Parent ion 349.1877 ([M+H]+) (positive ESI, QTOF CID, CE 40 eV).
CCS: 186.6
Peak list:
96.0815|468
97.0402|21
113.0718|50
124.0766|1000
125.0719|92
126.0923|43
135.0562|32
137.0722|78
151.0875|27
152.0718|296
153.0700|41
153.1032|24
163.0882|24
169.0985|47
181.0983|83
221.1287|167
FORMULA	C17H24N4O4
SMILES	CCCc1nc(C)c(C(=O)NC2COCC2Oc2cnn(CC)c2)o1
